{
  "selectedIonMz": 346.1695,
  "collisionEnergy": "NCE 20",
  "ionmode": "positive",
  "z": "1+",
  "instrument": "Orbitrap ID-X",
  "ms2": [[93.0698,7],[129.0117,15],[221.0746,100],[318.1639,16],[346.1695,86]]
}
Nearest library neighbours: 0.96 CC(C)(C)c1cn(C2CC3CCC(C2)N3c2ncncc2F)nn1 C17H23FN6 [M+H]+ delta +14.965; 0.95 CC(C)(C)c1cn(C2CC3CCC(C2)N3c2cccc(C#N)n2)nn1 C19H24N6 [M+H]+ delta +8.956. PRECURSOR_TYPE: [M+H]+. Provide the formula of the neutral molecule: C17H23N5OS. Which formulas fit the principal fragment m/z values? 221.0746 C11H13N2OS+; 129.0117 C4H5N2OS+; 93.0698 C7H9+. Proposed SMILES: CC(C)(C)c1cn(C2CC3CCC(C2)N3C(=O)c2cscn2)nn1.
